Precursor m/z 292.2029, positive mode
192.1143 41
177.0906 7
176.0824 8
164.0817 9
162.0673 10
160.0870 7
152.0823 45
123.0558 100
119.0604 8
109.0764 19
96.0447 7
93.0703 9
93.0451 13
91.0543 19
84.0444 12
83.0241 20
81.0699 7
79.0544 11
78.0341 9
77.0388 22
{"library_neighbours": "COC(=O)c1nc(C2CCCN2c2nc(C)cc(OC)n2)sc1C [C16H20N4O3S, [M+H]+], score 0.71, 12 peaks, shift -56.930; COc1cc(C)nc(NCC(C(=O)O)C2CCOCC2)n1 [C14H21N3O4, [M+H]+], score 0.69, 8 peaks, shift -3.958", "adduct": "[M+H]+", "neutral_mass": "291.1947", "candidate_formulas": "C13H26FN3O3 (-0.7 ppm), C16H25N3O2 (+3.3 ppm), C11H26ClN7 (+6.2 ppm), C9H22FN9O (+8.5 ppm); 9 CHNOPSFCl formulas within 10 ppm", "formula": "C16H25N3O2", "rdbe": "6", "smiles": "C1CCN(c2nc(C)cc(OC)n2)C1C1CCCCC1O", "instrument": "Bruker timsTOF Pro 2", "collision_energy": "60 eV"}
